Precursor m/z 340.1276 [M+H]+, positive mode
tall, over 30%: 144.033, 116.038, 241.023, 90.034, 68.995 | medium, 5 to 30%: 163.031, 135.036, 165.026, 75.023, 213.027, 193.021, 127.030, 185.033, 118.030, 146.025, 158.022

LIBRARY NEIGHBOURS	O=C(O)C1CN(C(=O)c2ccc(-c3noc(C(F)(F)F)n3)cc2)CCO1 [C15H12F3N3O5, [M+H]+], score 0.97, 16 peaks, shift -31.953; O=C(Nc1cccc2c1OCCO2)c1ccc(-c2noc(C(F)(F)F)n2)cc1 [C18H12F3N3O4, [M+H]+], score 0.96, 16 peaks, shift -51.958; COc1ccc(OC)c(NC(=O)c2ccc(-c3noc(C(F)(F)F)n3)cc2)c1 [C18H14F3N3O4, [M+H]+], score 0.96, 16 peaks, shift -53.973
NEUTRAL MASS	339.1195
CANDIDATE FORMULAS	C10H22Cl2F3N5 (-0.3 ppm), C12H18N7O3P (-1.6 ppm), C16H16F3N3O2 (+2.5 ppm), C15H27Cl2NOS (+3.8 ppm), C10H19ClFN7O3 (-5.5 ppm); 64 CHNOPSFCl formulas within 10 ppm
FORMULA	C16H16F3N3O2
SMILES	O=C(c1ccc(-c2noc(C(F)(F)F)n2)cc1)N1CCCCCC1
NAME	1-{4-[5-(trifluoromethyl)-1,2,4-oxadiazol-3-yl]benzoyl}azepane
INSTRUMENT	Bruker timsTOF Pro 2
COLLISION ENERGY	60 eV
CCS	179.7
